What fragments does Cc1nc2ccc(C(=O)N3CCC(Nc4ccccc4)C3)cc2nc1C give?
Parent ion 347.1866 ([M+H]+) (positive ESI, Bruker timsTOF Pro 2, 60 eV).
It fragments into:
DOMINANT [over 30%]: 157.0764 [C10H9N2+] / 158.0839 [C10H10N2+]
INTERMEDIATE [5 to 30%]: 103.0550 [C8H7+] / 116.0500 [C8H6N+] / 117.0453 / 117.0581 [C8H7N+] / 130.0656 [C9H8N+] / 142.0532 [C9H6N2+] / 156.0687 [C10H8N2+] / 185.0738 / 214.0984 [C12H12N3O+]
MINOR [up to 5%]: 89.0393 [C7H5+] / 90.0345 [C6H4N+] / 155.0611 [C10H7N2+] / 172.0998 [C11H12N2+] / 187.0873 [C11H11N2O+]
